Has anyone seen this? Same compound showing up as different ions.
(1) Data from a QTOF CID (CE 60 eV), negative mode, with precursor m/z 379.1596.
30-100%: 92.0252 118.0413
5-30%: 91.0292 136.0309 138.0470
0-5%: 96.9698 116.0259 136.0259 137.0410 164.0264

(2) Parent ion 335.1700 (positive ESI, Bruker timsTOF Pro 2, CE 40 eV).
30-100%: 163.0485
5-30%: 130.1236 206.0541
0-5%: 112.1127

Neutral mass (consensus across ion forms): 334.1614 from 379.1596 as [M+HCOO]-, 334.1627 from 335.1700 as [M+H]+
1. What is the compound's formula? C14H21F3N4O2
2. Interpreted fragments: from the [M+H]+ precursor, 206.0541 C7H7F3N3O+; 163.0485 C6H6F3N2+; 130.1236 C7H16NO+
3. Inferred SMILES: CCC1CN(C(=O)NCc2nccn2CC(F)(F)F)CC(C)O1
